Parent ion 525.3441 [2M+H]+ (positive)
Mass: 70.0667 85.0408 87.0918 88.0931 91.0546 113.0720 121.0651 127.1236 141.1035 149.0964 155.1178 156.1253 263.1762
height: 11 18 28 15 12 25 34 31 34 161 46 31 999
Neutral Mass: 262.1681
Formula: C15H22N2O2
Precursor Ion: C30H45N4O4+
Groups: amide; primary amine; benzene ring; pyrrolidine
Smiles: CCC(Oc1cccc(C)c1)C(=O)N1CCC(N)C1
Instrument: Bruker timsTOF Pro 2
Collision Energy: stepped 20/40/60 eV
Ccs: 225.5
